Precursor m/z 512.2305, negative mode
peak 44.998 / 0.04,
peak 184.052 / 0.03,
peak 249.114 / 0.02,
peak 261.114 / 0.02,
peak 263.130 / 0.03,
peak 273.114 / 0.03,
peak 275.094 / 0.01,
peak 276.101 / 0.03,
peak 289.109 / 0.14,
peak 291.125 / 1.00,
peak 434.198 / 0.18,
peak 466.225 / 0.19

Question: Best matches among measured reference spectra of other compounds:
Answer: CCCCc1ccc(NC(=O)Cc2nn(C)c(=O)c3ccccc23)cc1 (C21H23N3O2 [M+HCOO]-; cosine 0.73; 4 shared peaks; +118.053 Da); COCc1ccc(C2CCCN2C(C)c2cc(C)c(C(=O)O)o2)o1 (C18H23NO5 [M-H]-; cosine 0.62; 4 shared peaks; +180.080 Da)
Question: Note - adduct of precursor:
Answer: [M+HCOO]-
Question: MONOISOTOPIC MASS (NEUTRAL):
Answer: 467.2321
Question: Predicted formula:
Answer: C28H29N5O2
Question: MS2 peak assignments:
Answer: 466.225 C28H28N5O2-; 434.198 C27H24N5O-; 291.125 C17H15N4O-; 289.109 C17H13N4O-
Question: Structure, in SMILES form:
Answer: COc1nc2c(c(C)nn2-c2ccccc2)c(C)c1CCC(=O)NCCc1c[nH]c2ccccc12
Question: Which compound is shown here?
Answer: N-[2-(1H-INDOL-3-YL)ETHYL]-3-{6-METHOXY-3,4-DIMETHYL-1-PHENYL-1H-PYRAZOLO[3,4-B]PYRIDIN-5-YL}PROPANAMIDE
Question: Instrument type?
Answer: Orbitrap ID-X, MSn scans merged into one pseudo-MS2
Question: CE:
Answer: stepped or merged NCE 15/20/40/60
